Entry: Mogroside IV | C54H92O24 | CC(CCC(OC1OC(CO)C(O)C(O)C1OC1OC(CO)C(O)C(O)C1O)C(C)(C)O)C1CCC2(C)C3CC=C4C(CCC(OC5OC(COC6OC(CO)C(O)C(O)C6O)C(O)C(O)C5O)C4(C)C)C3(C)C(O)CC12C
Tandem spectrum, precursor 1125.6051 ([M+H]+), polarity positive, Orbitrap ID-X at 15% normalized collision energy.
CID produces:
ProductMz;I(rel) (%)
459.387;43
441.373;75
423.362;70
325.114;100
163.060;35
145.049;53
